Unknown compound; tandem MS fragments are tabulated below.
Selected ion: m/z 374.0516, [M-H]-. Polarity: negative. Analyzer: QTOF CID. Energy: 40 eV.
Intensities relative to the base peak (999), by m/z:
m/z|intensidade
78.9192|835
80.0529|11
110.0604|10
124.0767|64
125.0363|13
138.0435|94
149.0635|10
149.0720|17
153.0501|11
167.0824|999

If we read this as [M-H]-, the neutral should be 374.0516 + 1.0073 = 375.0589 Da.
Elemental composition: C17H18BrN3O2, +1.7 ppm, RDBE 10.
Product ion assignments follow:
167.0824 C8H11N2O2-, loss of C9H6BrN
138.0435 C6H6N2O2-, loss of C11H11BrN
124.0767 C7H10NO-, loss of C10H7BrN2O
78.9192 Br-, loss of C17H17N3O2; bromide
In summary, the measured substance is c1(C(=O)NC2(C(=O)NC)CCCC2)nc2ccccc2cc1Br, of composition C17H18BrN3O2.
